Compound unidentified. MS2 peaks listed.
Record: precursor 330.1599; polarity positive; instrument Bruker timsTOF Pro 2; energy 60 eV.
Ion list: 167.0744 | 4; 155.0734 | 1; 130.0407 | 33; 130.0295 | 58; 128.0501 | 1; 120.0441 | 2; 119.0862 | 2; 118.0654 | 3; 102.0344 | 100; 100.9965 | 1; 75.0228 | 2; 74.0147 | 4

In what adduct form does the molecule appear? [M+H]+. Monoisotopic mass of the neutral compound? 329.1528. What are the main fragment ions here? 167.0744 C12H9N+; 130.0295 C8H4NO+; 102.0344 C7H4N+. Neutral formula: C21H19N3O. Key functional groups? amide, nitrile, benzene ring, indole, piperidine. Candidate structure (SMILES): N#Cc1ccc(C(=O)N2CCC(c3cc4ccccc4[nH]3)CC2)cc1.
